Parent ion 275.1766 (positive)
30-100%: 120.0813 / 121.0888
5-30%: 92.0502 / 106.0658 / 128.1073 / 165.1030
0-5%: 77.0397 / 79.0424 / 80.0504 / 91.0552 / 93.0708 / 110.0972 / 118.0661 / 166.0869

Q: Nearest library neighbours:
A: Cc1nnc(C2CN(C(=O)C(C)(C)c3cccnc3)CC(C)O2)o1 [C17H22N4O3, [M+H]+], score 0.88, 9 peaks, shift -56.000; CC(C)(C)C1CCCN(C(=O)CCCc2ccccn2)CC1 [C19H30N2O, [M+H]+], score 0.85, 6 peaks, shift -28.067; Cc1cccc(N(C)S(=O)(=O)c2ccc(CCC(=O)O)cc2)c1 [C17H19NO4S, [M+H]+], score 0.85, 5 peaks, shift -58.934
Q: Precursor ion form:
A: [M+H]+
Q: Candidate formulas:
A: C9H22N8S (+1.9 ppm), C15H27ClO2 (-2.3 ppm), C16H22N2O2 (+4.4 ppm), C13H26N2O2S (-7.9 ppm), C13H23F5 (-9.7 ppm); 11 CHNOPSFCl formulas within 10 ppm
Q: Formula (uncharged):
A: C16H22N2O2
Q: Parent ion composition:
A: C16H23N2O2+
Q: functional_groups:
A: amide; alcohol; pyridine; pyrrolidine
Q: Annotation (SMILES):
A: CC(C)(C(=O)N1C2CCC1C(CO)C2)c1cccnc1
Q: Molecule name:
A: 1-[2-(hydroxymethyl)-7-azabicyclo[2.2.1]heptan-7-yl]-2-methyl-2-(pyridin-3-yl)propan-1-one
Q: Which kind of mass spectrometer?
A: Bruker timsTOF Pro 2
Q: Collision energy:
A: 40 eV
Q: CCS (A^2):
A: 165.4
